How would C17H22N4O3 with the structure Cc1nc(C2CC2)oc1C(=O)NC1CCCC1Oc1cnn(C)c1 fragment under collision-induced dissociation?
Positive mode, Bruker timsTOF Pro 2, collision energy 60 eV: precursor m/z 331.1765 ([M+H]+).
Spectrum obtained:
| m/z | rel. int. |
|---|---|
| 150.055 | 23 |
| 137.071 | 136 |
| 124.076 | 44 |
| 122.061 | 442 |
| 120.045 | 45 |
| 99.056 | 88 |
| 94.066 | 999 |
| 93.058 | 30 |
| 78.035 | 54 |
Collision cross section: 182.5
